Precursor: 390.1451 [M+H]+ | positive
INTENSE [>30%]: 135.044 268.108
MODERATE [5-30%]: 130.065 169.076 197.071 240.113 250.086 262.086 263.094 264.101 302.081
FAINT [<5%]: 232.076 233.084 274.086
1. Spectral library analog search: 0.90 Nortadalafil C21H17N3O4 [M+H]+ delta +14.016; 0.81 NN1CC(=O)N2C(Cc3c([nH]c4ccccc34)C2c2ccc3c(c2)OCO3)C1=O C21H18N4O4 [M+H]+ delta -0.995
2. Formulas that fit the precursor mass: C12H23ClF3N7S (+0.5 ppm), C22H19N3O4 (+0.7 ppm), C12H28N3O7PS (-1.9 ppm), C18H26F2NO2PS (-3.0 ppm); 58 CHNOPSFCl formulas within 5 ppm
3. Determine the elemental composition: C22H19N3O4
4. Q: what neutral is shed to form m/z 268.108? C7H6O2
5. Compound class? Organoheterocyclic compounds > Indoles and derivatives > Pyridoindoles
6. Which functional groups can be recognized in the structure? lactam; benzene ring; indole; piperazine
7. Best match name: Tadalafil
8. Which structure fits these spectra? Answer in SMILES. CN1CC(=O)N2C(Cc3c([nH]c4ccccc34)C2c2ccc3c(c2)OCO3)C1=O
9. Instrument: Orbitrap ID-X
10. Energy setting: NCE 30
